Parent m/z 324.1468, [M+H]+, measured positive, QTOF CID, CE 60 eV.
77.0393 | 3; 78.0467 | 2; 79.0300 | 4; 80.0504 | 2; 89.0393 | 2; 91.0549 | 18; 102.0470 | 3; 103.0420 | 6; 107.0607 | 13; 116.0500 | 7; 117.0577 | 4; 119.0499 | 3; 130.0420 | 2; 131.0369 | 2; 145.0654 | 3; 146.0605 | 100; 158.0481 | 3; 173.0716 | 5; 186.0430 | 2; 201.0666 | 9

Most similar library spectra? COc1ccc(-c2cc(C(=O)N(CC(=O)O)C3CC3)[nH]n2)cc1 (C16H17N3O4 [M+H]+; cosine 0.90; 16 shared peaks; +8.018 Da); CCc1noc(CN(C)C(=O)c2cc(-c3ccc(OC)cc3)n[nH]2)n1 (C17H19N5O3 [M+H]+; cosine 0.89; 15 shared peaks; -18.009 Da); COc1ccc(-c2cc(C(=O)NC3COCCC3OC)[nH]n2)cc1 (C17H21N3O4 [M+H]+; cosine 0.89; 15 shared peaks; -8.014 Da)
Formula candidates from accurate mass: C11H19F2N5O4 (-3.1 ppm), C17H17N5O2 (+4.0 ppm), C14H21N5O2S (-6.4 ppm); 33 CHNOPSFCl formulas within 10 ppm
State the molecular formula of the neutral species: C17H17N5O2
Top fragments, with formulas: 201.0666 C11H9N2O2+; 173.0716 C10H9N2O+; 107.0607 C6H7N2+; 91.0549 C7H7+; 79.0300 C4H3N2+
Which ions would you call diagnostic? 77.0393 = phenyl
Substructure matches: amide; methoxy; benzene ring; pyrazole
Output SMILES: COc1ccc(-c2cc(C(=O)NC(C)c3cnccn3)[nH]n2)cc1
